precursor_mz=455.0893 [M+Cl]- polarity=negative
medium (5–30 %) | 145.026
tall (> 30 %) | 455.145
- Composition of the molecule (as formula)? C19H21ClN4O5
- What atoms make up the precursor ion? C19H21Cl2N4O5-
- Ontology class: Imidazopyrimidines / Purines and purine derivatives
- Predicted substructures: ester; benzene ring; imidazole; pyrimidine; aryl chloride
- Substance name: Etofylline clofibrate
- Connectivity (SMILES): Cn1c(=O)c2c(ncn2CCOC(=O)C(C)(C)Oc2ccc(Cl)cc2)n(C)c1=O
- Which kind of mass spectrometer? Orbitrap ID-X
- CE: stepped or merged NCE 20/30/60
